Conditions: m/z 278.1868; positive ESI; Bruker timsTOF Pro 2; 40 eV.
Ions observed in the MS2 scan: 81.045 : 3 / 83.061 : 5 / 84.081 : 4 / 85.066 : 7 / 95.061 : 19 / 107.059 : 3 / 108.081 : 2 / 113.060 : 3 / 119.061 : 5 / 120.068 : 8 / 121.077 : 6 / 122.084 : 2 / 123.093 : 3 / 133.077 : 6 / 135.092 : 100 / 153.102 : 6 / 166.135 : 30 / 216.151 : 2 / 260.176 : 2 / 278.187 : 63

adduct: [M+H]+
formula: C15H23N3O2
smiles: CN(CC1CCc2nccn2C1)C(=O)C1CCCOC1
